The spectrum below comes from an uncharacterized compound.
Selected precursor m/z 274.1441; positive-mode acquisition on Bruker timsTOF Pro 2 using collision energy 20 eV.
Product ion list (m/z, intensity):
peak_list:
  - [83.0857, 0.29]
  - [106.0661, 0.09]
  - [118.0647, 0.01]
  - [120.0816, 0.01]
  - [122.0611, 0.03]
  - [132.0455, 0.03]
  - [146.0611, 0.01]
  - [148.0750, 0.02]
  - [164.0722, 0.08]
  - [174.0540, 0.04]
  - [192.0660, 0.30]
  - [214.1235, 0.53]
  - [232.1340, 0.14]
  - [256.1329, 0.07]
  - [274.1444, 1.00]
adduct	[M+H]+
fragments	214.1235 C14H16NO+; 192.0660 C10H10NO3+; 83.0857 C6H11+
neutral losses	C2H4O2 (acetic acid) to 214.1235
formula	C16H19NO3
rdbe	8
smiles	O=C(O)CCc1ccc(NC(=O)CC2C=CCC2)cc1
